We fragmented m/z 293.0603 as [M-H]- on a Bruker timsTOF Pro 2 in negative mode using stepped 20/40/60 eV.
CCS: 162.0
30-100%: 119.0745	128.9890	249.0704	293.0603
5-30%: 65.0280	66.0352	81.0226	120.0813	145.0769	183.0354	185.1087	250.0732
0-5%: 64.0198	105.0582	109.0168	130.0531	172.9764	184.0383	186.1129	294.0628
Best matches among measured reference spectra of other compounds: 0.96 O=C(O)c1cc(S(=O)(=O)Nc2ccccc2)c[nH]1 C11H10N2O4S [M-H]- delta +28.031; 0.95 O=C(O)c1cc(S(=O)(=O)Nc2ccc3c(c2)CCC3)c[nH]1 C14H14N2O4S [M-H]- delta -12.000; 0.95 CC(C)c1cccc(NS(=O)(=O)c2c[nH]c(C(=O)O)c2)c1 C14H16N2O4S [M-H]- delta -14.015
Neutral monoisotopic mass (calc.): 294.0674
Formulas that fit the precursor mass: C13H14N2O4S (+0.5 ppm), C10H18ClF3O2S (+2.6 ppm), C13H12ClFN4O (-2.7 ppm), C10H12F2N2O6 (+4.2 ppm); 57 CHNOPSFCl formulas within 10 ppm
Molecular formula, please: C13H14N2O4S
Q: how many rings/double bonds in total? 8
Structure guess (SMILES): c1(CC)cccc(NS(=O)(=O)c2c[nH]c(C(=O)O)c2)c1
